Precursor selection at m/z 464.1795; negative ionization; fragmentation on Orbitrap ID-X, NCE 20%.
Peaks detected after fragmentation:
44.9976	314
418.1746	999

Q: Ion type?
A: [M+HCOO]-
Q: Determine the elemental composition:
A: C22H24F3N3O2
Q: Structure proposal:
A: CNC(=O)N1CCCC(c2cccc(C(=O)NCc3ccc(C(F)(F)F)cc3)c2)C1
Q: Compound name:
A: N-METHYL-3-[3-({[4-(TRIFLUOROMETHYL)PHENYL]METHYL}CARBAMOYL)PHENYL]PIPERIDINE-1-CARBOXAMIDE
